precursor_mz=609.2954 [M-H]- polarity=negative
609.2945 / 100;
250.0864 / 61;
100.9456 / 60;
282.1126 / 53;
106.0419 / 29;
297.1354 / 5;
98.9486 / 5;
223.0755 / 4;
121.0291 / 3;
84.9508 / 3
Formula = C37H42N2O6
Precursor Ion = C37H41N2O6-
Fragments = 282.1126 C17H16NO3-; 250.0864 C16H12NO2-; 106.0419 C7H6O-
Smiles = c1c(OC)c(OC)cc2c1C(Cc1ccc(O)c(Oc3cc4c(cc3OC)CCN(C)C4Cc3ccc(O)cc3)c1)N(C)CC2
Name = Liensinine
Reported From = Nelumbo nucifera
Instrument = Orbitrap ID-X
Collision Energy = stepped or merged NCE 20/45/60
